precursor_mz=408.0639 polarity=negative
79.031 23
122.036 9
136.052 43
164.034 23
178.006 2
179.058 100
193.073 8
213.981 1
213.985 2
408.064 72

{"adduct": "[M-H]-", "neutral_mass": "409.0708", "formula": "C17H17Cl2N5O3", "smiles": "CC(NC(=O)Cn1cnc2c1c(=O)n(C)c(=O)n2C)c1ccc(Cl)cc1Cl", "instrument": "Bruker timsTOF Pro 2", "collision_energy": "stepped 20/40/60 eV", "ccs": "197.9"}
